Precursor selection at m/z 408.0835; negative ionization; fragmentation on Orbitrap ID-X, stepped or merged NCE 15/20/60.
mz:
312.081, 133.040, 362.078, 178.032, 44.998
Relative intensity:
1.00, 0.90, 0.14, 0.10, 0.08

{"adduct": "[M+HCOO]-", "formula": "C17H15F2N3O2S", "smiles": "O=C(NCCn1cc(-c2ccoc2)cn1)c1ccccc1SC(F)F", "name": "2-[(difluoromethyl)sulfanyl]-N-{2-[4-(furan-3-yl)-1H-pyrazol-1-yl]ethyl}benzamide"}
